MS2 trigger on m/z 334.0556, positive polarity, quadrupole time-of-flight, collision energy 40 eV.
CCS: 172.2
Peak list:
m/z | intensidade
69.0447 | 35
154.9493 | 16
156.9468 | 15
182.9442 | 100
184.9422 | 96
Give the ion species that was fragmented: [M+H]+. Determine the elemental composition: C15H16BrN3O. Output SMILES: O=C(NC1CCCC1n1ccnc1)c1ccc(Br)cc1.
